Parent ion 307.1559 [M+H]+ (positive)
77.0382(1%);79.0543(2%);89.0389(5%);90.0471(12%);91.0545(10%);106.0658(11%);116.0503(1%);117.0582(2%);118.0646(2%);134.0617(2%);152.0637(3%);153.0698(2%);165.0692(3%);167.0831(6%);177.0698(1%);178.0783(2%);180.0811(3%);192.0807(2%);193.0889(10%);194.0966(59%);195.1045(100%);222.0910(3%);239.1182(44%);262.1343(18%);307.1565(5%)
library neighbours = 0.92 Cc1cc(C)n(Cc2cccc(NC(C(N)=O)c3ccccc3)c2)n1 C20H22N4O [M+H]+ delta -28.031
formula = C18H18N4O
fragments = 239.1182 C15H15N2O+, 195.1045 C14H13N+, 194.0966 C14H12N+
smiles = NC(=O)C(Nc1cccc(Cn2cccn2)c1)c1ccccc1
instrument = Bruker timsTOF Pro 2
collision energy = stepped 20/40/60 eV
ccs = 170.1
